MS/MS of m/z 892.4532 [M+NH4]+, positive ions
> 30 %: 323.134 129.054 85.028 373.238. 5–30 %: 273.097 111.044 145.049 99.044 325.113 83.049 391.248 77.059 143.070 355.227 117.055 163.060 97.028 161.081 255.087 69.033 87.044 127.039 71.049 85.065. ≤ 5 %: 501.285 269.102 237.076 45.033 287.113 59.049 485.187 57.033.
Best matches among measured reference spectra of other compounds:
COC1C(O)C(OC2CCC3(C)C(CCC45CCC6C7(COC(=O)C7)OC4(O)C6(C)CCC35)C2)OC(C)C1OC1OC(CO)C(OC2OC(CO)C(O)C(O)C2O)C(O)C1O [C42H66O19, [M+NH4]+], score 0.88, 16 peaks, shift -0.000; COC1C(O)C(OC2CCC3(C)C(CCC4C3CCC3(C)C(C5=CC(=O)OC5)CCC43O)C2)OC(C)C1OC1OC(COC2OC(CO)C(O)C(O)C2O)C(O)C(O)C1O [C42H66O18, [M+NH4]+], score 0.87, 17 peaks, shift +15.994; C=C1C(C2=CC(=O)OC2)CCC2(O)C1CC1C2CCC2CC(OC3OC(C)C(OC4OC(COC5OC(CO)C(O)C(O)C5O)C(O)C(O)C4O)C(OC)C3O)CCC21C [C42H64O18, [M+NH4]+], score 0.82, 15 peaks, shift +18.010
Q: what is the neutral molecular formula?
C42H66O19
Precursor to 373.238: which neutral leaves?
C19H37NO15
Ontology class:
Steroid lactones
Q: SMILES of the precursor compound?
O(C)C1C(O)C(OC2CCC3(C)C(CCC4C3CCC35COC6(COC(=O)C6)C3CCC45O)C2)OC(C)C1OC1OC(CO)C(OC2OC(CO)C(O)C(O)C2O)C(O)C1O
MS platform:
Orbitrap ID-X
Collision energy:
stepped or merged NCE 15/20/60
